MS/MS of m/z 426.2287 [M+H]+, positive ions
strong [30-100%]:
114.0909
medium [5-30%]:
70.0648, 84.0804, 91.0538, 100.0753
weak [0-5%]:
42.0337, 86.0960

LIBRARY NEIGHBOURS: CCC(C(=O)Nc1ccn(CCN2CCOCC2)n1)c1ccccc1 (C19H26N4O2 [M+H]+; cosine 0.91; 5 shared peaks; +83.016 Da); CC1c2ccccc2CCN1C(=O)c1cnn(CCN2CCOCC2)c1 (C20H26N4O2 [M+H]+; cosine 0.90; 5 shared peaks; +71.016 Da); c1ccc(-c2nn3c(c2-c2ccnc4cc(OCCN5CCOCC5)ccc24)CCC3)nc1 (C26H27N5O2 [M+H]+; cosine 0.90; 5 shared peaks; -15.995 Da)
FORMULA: C26H27N5O
NAME: 2-benzyl-3-methyl-1-{[2-(morpholin-4-yl)ethyl]amino}pyrido[1,2-a]benzimidazole-4-carbonitrile
SMILES: c1cccc(Cc2c(C)c(C#N)c3nc4ccccc4n3c2NCCN2CCOCC2)c1
INSTRUMENT: Orbitrap ID-X
COLLISION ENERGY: 60% (normalized)
